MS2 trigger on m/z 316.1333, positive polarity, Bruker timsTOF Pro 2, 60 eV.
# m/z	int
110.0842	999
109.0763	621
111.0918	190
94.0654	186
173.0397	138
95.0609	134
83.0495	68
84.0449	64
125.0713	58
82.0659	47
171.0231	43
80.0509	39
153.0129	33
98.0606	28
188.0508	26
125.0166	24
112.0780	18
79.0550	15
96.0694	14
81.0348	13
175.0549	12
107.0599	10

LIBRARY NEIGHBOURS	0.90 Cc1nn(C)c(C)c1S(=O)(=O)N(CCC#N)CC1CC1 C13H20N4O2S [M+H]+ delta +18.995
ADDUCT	[M+H]+
FORMULA	C13H21N3O4S
FRAGMENTS	173.0397 C6H9N2O2S+, 111.0918 C6H11N2+, 110.0842 C6H10N2+, 109.0763 C6H9N2+, 95.0609 C5H7N2+, 94.0654 C6H8N+, 84.0449 C4H6NO+, 83.0495 C5H7O+
RDBE	5
SMILES	Cc1nn(C)c(C)c1S(=O)(=O)N1CCOCC12CCOC2
